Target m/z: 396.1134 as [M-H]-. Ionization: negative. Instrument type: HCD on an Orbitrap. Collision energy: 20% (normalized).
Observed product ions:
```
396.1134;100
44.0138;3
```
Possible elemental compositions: C19H19N5O3S (-0.5 ppm), C14H28ClF3NO2PS (-3.1 ppm), C16H25F2NO4S2 (+3.4 ppm), C11H23F3N3O7P (-4.8 ppm); 71 CHNOPSFCl formulas within 5 ppm
Which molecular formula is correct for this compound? C19H19N5O3S
Proposed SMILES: C1(=O)CCCN1c1ccc(S(=O)(=O)Nc2ccc(-c3nncn3C)cc2)cc1
Which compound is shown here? N-[4-(4-methyl-4H-1,2,4-triazol-3-yl)phenyl]-4-(2-oxopyrrolidin-1-yl)benzenesulfonamide
